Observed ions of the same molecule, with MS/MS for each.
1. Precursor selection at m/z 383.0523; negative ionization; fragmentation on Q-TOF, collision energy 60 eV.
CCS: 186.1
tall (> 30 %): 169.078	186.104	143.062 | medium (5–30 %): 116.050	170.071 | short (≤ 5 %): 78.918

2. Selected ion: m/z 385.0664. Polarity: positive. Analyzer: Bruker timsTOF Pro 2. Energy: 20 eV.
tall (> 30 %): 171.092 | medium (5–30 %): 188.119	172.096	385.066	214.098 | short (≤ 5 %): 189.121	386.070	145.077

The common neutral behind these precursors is 384.0596 from 383.0523 as [M-H]-, 384.0591 from 385.0664 as [M+H]+.
So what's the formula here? C18H17BrN4O. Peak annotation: from the [M-H]- precursor, 186.104 C11H12N3-, 170.071 C10H8N3-, 169.078 C11H9N2-, 143.062 C9H7N2-, 78.918 Br-. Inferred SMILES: CC(NC(=O)Nc1ccc(Br)cc1)c1nc(-c2ccccc2)c[nH]1.
